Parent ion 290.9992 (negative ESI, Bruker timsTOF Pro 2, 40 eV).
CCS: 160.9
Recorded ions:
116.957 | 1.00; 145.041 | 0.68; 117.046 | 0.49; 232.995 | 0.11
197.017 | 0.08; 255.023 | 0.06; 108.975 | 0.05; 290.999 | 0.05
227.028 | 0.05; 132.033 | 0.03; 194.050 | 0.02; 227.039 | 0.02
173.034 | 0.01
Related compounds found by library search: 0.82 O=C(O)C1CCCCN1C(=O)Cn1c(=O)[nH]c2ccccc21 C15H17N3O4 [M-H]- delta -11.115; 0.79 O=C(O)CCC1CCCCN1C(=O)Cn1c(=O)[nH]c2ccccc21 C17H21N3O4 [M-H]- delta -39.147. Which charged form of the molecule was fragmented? [M-H]-. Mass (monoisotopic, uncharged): 292.0073. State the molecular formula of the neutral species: C13H9ClN2O2S. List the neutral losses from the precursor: ClH (hydrogen chloride) to 255.023. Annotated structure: O=C1CN(C(=O)c2sccc2Cl)c2ccccc2N1. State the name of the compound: 4-(3-chlorothiophene-2-carbonyl)-1,2,3,4-tetrahydroquinoxalin-2-one.
